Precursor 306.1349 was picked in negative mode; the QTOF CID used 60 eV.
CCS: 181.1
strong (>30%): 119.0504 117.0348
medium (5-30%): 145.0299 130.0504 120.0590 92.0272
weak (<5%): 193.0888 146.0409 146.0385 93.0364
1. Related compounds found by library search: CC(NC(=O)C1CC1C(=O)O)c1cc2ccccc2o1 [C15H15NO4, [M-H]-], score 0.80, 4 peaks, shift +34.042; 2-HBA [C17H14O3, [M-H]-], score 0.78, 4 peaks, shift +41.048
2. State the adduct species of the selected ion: [M-H]-
3. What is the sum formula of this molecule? C16H21NO5
4. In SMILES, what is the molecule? CCOc1ccc(CCC(=O)N2CCOCC2C(=O)O)cc1
